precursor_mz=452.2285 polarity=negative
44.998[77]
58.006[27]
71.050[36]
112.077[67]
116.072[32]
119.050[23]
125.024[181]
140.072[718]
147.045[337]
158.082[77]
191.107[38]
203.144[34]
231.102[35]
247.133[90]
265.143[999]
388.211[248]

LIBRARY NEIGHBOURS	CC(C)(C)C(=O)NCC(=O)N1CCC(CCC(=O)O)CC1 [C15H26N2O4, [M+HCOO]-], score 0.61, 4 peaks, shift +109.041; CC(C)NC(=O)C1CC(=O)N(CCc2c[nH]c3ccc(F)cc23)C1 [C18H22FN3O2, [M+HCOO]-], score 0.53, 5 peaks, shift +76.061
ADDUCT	[M+HCOO]-
CANDIDATE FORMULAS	C17H34ClN5O4 (+0.9 ppm), C22H33NO6 (-1.2 ppm), C15H30FN7O5 (+2.6 ppm); 23 CHNOPSFCl formulas within 5 ppm
FORMULA	C22H33NO6
CLASS	Organoheterocyclic compounds > Naphthofurans
NP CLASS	Terpenoids / Sesquiterpenoids / Drimane sesquiterpenoids
SMILES	O(C(=O)C(NC(C)=O)C(C)C)C1CCC(C)(C)C2CC=C3C(=O)OCC3(O)C12C
NAME	Berkedrimane B
REPORTED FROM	Penicillium solitum
INSTRUMENT	Orbitrap ID-X
COLLISION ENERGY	stepped or merged NCE 15/20/60
